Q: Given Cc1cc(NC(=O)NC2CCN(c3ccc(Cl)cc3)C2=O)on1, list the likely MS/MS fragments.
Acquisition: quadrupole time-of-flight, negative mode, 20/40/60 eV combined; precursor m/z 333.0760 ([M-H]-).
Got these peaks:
97.041/100 110.024/2 126.012/9 179.038/15 192.023/2 235.028/77 290.069/5 333.076/85
